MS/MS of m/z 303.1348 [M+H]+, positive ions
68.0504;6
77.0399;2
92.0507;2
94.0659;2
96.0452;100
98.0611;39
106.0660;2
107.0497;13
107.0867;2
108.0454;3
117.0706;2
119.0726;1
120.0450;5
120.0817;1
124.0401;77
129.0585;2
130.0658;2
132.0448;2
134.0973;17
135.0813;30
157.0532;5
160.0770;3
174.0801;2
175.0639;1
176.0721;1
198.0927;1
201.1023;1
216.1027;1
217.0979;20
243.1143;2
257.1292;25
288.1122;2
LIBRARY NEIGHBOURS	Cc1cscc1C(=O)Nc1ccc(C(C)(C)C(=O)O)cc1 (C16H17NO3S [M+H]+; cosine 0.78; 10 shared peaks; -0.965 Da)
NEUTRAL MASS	302.1267
FORMULA	C16H18N2O4
GROUPS	carboxylic acid, amide, benzene ring
SMILES	Cc1nc(C)c(C(=O)Nc2ccc(C(C)(C)C(=O)O)cc2)o1
INSTRUMENT	Bruker timsTOF Pro 2
COLLISION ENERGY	40 eV
CCS	179.5
